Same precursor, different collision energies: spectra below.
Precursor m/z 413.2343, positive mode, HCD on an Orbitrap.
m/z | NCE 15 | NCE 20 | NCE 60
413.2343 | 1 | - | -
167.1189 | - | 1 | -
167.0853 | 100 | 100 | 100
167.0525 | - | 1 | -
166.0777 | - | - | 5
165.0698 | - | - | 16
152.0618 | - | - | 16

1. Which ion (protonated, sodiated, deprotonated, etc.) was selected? [M+H]+
2. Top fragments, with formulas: 167.0853 C13H11+; 165.0698 C13H9+
3. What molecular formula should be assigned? C26H28N4O
4. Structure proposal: Cc1cc(C(=O)N2CCN(C(c3ccccc3)c3ccccc3)CC2)nc(C2CC2)n1
